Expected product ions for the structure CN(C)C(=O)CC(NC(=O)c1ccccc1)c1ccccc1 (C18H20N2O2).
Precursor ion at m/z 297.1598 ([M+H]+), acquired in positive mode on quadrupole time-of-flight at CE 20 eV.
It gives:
{"mz": [210.092, 252.103, 131.050, 105.034, 176.108, 72.046],
 "intensity": [100, 46, 33, 21, 11, 8],
 "ion": ["C14H12NO+", "C16H14NO2+", "C9H7O+", "C7H5O+", "C11H14NO+", "C3H6NO+"]}
